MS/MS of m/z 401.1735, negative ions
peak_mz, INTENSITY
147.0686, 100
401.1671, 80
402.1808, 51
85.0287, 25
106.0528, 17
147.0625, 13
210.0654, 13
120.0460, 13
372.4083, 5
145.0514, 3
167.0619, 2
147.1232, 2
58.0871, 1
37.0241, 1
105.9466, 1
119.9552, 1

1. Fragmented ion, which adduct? [M-H]-
2. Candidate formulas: C18H33ClF2O3S (+0.2 ppm), C22H22N6O2 (+0.9 ppm), C24H28F2OS (-5.3 ppm); 115 CHNOPSFCl formulas within 10 ppm
3. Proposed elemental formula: C22H22N6O2
4. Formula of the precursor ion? C22H21N6O2-
5. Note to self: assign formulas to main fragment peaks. 210.0654 C12H8N3O-, 106.0528 C6H6N2-, 85.0287 C4H5O2-
6. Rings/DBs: 15
7. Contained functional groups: amide; benzene ring; pyridine; pyrazole
8. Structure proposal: Cc1nc2ccc(NC(=O)C3CCOC3c3cnn(Cc4ccccc4)c3)cn2n1
9. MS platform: Bruker timsTOF Pro 2
10. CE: 40 eV
11. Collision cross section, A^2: 223.2
